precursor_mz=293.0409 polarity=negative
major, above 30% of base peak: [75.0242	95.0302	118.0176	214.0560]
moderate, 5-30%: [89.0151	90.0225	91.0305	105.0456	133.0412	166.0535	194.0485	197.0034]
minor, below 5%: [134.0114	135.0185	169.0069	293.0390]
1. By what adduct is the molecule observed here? [M-H]-
2. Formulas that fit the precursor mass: C13H11FN2O3S (+2.5 ppm), C8H7ClN10O (-3.8 ppm), C11H11ClN6S (+9.3 ppm); 66 CHNOPSFCl formulas within 10 ppm
3. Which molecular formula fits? C13H11FN2O3S
4. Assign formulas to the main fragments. 197.0034 C7H5N2O3S-; 194.0485 C12H6N2O-; 166.0535 C11H6N2-; 118.0176 C6H2N2O-; 105.0456 C6H5N2-; 95.0302 C6H4F-; 90.0225 C5H2N2-; 75.0242 C6H3-
5. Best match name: 2-fluoro-N-(6-methanesulfonylpyridin-3-yl)benzamide
6. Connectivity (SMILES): CS(=O)(=O)c1ccc(NC(=O)c2ccccc2F)cn1
7. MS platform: Bruker timsTOF Pro 2
8. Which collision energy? 40 eV
9. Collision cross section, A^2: 166.0
